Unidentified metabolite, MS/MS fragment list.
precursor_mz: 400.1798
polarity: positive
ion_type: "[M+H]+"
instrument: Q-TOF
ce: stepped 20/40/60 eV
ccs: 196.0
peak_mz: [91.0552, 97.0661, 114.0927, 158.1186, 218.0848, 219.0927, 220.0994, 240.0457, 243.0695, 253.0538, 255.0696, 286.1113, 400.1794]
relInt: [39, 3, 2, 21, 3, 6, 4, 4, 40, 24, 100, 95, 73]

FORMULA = C22H26ClN3O2
SMILES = c1ccc(Cn2c(CN(C)C3(CO)CCOCC3)nc3cc(Cl)ccc32)cc1
NAME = (4-{[(1-benzyl-5-chloro-1H-1,3-benzodiazol-2-yl)methyl](methyl)amino}oxan-4-yl)methanol
